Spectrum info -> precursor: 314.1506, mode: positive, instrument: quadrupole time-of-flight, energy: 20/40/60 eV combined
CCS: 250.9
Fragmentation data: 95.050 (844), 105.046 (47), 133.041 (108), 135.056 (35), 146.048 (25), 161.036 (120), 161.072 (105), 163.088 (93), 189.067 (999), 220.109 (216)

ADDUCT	[M+H]+
FORMULA	C17H19N3O3
SMILES	CCn1c(=O)[nH]c2cc(C(=O)N(C)Cc3ccc(C)o3)ccc21
